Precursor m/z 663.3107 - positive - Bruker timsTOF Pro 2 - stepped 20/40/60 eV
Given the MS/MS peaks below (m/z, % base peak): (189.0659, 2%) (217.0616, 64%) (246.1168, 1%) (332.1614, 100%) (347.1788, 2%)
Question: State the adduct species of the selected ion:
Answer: [2M+H]+
Question: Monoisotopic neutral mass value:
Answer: 331.1532
Question: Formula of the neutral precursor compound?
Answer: C17H21N3O4
Question: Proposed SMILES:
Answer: COCc1nnc(-c2cccc(C(=O)N3CCOCC(C)C3)c2)o1
Question: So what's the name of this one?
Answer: 4-{3-[5-(methoxymethyl)-1,3,4-oxadiazol-2-yl]benzoyl}-6-methyl-1,4-oxazepane
